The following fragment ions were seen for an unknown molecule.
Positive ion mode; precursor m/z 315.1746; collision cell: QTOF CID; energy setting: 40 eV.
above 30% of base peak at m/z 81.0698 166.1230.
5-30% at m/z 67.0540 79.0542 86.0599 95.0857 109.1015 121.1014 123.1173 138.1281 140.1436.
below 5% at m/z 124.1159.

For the [M+H]+ case the neutral comes to 315.1746 - 1.0073 = 314.1673 Da.
Only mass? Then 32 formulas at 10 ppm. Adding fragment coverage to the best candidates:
C13H20F2N6O +2.1 ppm, 95%
C15H26N2O3S +2.9 ppm, 95%
C12H22N6O4 -9.3 ppm, 95%
The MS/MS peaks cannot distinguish C15H26N2O3S from C12H22N6O4. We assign C15H26N2O3S (+2.9 ppm error, RDBE 4).
The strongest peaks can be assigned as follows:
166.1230 C10H16NO+, loss of C5H11NO2S
123.1173 C9H15+, loss of C6H12N2O3S
121.1014 C9H13+, loss of C6H14N2O3S
86.0599 C4H8NO+, loss of C11H19NO2S
81.0698 C6H9+, loss of C9H18N2O3S
Fragment-to-structure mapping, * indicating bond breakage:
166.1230 *C(=O)N1CCC2(CCCCC2)C1
123.1173 *CCC1(C*)CCCCC1
121.1014 *CCC1(C*)CCCCC1
81.0698 *C1(*)CCCCC1
All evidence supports C15H26N2O3S with the connectivity O=C(NCC1CCS(=O)(=O)C1)N1CCC2(CCCCC2)C1.
